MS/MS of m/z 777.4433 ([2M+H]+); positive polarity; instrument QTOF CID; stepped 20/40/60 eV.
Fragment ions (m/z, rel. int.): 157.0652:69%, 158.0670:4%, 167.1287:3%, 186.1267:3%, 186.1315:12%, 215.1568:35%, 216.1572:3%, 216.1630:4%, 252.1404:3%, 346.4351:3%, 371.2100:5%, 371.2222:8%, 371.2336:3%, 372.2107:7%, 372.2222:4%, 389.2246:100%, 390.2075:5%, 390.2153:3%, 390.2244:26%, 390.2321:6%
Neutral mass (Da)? 388.2162
Precursor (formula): C44H59F2N4O6+
Annotate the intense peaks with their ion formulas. 215.1568 C11H20FN2O+, 157.0652 C11H9O+
Identify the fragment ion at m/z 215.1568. C11H20FN2O+
Best-fit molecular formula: C22H29FN2O3
Unsaturation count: 9
Detected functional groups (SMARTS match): amide; alcohol; benzene ring; piperidine
Which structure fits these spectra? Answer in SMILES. CC(C)C(F)C(=O)NCC1(O)CCN(C(=O)c2ccc3c(c2)CCC=C3)CC1
